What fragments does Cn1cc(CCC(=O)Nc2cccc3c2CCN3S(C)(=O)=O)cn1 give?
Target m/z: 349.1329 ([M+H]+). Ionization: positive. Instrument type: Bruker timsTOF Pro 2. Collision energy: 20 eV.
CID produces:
270.148 / 100
349.134 / 53
110.085 / 8
269.141 / 7
137.072 / 3
CCS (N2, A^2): 167.9
